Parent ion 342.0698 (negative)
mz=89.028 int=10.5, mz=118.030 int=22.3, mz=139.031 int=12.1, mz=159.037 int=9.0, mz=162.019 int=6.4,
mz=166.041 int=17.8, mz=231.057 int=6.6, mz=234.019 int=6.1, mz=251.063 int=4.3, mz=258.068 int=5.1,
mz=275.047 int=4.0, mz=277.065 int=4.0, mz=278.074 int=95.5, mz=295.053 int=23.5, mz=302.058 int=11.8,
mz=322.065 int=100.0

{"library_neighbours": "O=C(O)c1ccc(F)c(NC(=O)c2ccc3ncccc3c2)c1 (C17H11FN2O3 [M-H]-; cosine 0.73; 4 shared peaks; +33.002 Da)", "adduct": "[M-H]-", "candidate_formulas": "C17H11F2N3O3 (+0.7 ppm), C15H13F4N3S (+1.3 ppm), C9H18FN5O4S2 (-3.9 ppm), C9H19Cl2N7OS (+6.4 ppm); 96 CHNOPSFCl formulas within 10 ppm", "formula": "C17H11F2N3O3", "fragments": "322.065 C17H9FN3O3-, 302.058 C17H8N3O3-, 278.074 C16H9FN3O-, 166.041 C10H4N3-, 118.030 C7H4NO-", "neutral_losses": "FH (hydrogen fluoride) to 322.065", "name": "4-fluoro-3-[3-fluoro-4-(1H-pyrazol-1-yl)benzamido]benzoic acid", "smiles": "O=C(O)c1ccc(F)c(NC(=O)c2ccc(-n3cccn3)c(F)c2)c1", "instrument": "Bruker timsTOF Pro 2", "collision_energy": "20/40/60 eV combined", "ccs": "177.7"}
